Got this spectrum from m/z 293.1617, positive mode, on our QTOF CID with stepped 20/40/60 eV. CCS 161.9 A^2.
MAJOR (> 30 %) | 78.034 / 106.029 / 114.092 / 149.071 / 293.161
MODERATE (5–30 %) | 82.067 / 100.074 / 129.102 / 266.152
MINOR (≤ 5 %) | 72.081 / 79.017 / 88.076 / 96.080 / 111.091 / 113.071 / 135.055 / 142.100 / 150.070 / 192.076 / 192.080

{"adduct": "[M+H]+", "formula": "C14H20N4O3", "groups": "amide; tertiary amine; nitrile; morpholine; furan", "smiles": "NC(=O)CN(Cc1ccc(C#N)o1)CC1CN(C)CCO1"}
